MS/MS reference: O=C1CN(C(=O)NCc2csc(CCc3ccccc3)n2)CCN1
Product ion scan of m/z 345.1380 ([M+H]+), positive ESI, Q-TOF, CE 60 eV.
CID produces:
mz,intensity
70.995,100
91.054,53
99.056,29
128.063,30
132.081,43
168.081,72
202.069,48
